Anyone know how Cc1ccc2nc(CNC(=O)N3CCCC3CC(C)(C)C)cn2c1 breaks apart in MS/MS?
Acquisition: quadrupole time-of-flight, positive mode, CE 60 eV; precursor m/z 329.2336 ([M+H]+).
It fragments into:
(145.0767 100)
(119.0614 35)
(92.0505 6)
Collision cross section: 187.5
